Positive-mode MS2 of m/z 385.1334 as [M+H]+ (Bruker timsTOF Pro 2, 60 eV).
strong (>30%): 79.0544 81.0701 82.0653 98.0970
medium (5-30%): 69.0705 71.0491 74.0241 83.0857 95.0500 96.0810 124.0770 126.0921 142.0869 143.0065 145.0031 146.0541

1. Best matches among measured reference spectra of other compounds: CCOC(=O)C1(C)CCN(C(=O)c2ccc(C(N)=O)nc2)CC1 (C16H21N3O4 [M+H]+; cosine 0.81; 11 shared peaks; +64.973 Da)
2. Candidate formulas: C18H22ClFN2O4 (+2.4 ppm), C16H27ClF2N2S2 (-2.9 ppm), C13H22F2N4O5S (-4.6 ppm), C17H25ClF3O2P (+7.4 ppm), C14H24ClF2N4O2P (-8.4 ppm); 134 CHNOPSFCl formulas within 10 ppm
3. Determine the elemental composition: C18H22ClFN2O4
4. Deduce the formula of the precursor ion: C18H23ClFN2O4+
5. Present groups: carboxylic acid, urea, benzene ring, piperidine, aryl fluoride, aryl chloride
6. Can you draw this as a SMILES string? C1(C)(C(=O)O)CCN(C(=O)NC2CCOC2c2ccc(Cl)c(F)c2)CC1
